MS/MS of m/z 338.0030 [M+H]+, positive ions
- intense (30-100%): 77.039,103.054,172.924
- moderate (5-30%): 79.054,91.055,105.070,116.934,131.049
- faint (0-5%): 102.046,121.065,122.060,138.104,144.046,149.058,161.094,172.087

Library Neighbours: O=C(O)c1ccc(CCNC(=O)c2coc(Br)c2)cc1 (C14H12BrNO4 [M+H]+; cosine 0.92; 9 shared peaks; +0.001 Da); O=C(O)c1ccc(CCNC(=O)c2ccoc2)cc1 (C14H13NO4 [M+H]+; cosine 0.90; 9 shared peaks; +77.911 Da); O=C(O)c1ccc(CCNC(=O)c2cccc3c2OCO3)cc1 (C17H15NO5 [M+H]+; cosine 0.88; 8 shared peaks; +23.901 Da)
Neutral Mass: 336.9950
Formula: C14H12BrNO4
Smiles: O=C(O)c1ccc(CCNC(=O)c2ccc(Br)o2)cc1
Instrument: Bruker timsTOF Pro 2
Collision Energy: 60 eV
